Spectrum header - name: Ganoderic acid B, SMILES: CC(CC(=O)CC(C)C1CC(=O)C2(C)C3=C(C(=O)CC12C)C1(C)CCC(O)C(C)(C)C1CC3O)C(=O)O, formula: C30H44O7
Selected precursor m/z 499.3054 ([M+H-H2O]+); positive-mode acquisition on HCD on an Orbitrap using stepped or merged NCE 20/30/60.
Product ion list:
69.033   30% C4H5O+
87.044   16% C4H7O2+
93.070   17% C7H9+
95.085   20% C7H11+
109.101   18% C8H13+
121.065   27% C8H9O+
139.075   25% C8H11O2+
199.112   18% C14H15O+
213.127   23% C15H17O+
225.128   23% C16H17O+
239.143   29% C17H19O+
337.180   38% C22H25O3+
351.195   56% C23H27O3+
355.191   14% C22H27O4+
369.206   45% C23H29O4+
373.201   13% C22H29O5+
387.217   39% C23H31O5+
463.284   14% C30H39O4+
481.294   83% C30H41O5+
499.305   100% C30H43O6+
